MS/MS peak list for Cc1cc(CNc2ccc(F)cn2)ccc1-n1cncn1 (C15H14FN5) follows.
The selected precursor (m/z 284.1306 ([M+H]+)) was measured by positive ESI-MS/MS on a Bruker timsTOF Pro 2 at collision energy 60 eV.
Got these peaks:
{"peaks": {"65.039": 8,"77.038": [2, "C6H5+"],"78.046": 5,"89.039": [7, "C7H5+"],"90.047": 7,"91.054": [100, "C7H7+"],"96.024": [7, "C5H3FN+"],"102.034": 7,"116.050": [15, "C8H6N+"],"117.058": 83,"118.065": [41, "C8H8N+"],"125.051": [2, "C6H6FN2+"],"145.077": 3}}
